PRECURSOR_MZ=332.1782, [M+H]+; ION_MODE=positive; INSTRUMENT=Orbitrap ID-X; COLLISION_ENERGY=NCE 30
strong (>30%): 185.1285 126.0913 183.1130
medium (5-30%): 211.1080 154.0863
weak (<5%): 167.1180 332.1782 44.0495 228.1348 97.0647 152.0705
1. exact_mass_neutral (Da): 331.1707
2. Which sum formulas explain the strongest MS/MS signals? 211.1080 C10H15N2O3+, 185.1285 C9H17N2O2+, 183.1130 C9H15N2O2+, 167.1180 C9H15N2O+, 154.0863 C8H12NO2+, 126.0913 C7H12NO+
3. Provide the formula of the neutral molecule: C15H23F2N3O3
4. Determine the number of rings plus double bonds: 5
5. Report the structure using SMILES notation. C1(F)(F)CCC(NC(=O)N2CC3COCCC3(C(=O)NC)C2)C1
